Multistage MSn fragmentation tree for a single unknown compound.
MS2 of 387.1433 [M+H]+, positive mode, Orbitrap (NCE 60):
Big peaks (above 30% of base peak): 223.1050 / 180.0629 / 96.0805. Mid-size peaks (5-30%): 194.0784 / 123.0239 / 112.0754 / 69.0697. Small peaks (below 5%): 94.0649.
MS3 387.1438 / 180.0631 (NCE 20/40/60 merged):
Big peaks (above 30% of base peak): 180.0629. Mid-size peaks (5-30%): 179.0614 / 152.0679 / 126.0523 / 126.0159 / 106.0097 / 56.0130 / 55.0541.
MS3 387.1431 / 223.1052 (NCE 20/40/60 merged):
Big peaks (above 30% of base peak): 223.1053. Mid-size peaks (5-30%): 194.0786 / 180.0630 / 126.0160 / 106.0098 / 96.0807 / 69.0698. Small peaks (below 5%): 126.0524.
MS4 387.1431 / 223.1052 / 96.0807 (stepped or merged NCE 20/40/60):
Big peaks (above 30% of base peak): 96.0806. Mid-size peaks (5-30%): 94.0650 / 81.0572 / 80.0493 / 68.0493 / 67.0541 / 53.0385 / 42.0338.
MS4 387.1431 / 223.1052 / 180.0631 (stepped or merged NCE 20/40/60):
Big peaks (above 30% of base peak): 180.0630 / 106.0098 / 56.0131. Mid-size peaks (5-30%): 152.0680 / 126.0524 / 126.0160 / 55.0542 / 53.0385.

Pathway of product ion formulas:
C17H19F4N4O2+, minus C10H10FN3O gives C7H9F3NO+
C17H19F4N4O2+, minus C8H5FN2O gives C9H14F3N2O+, minus C3H4F3NO gives C6H10N+
C17H19F4N4O2+, minus C8H5FN2O gives C9H14F3N2O+, minus C2H5N gives C7H9F3NO+
1. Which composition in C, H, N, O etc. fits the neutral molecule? C17H18F4N4O2
2. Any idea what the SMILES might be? O=C(NCC(F)(F)F)C1CCN(Cc2noc(-c3ccc(F)cc3)n2)CC1
